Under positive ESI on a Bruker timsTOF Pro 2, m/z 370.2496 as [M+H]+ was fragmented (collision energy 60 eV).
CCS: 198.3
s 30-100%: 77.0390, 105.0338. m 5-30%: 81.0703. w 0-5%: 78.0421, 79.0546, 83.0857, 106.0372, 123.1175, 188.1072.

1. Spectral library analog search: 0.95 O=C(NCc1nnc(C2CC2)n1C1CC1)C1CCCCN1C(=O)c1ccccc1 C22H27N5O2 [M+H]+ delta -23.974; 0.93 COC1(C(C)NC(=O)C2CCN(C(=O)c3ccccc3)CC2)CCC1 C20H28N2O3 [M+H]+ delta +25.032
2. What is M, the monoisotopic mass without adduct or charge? 369.2416
3. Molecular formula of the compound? C22H31N3O2
4. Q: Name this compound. 1-(1-benzoylpiperidin-4-yl)-3-[(1R,2S)-2-cyclohexylcyclopropyl]urea
5. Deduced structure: C1(NC(=O)NC2CCN(C(=O)c3ccccc3)CC2)CC1C1CCCCC1
